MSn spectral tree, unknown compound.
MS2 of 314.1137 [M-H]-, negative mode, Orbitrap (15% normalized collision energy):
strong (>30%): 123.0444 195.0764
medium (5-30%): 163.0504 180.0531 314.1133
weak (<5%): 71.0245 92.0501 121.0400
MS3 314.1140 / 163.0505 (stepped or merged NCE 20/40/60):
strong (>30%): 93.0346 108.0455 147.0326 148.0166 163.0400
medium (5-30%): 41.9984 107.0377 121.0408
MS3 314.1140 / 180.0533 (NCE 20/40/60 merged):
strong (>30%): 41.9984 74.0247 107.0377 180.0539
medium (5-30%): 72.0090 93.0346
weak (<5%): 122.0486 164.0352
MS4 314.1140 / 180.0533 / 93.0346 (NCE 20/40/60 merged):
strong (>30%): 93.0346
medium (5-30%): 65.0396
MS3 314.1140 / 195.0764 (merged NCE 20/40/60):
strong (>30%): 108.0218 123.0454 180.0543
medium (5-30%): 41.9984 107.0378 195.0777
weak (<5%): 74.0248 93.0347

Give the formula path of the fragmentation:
C16H16N3O4-, minus C8H9NO2 gives C8H7N2O2-
C16H16N3O4-, minus C8H8NO gives C8H8N2O3-, minus C2H3N2O2 gives C6H5O-
C16H16N3O4-, minus C7H5NO gives C9H11N2O3-
Elemental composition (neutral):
C16H17N3O4
SMILES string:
COc1ccccc1OCC(=O)NNC(=O)Nc1ccccc1
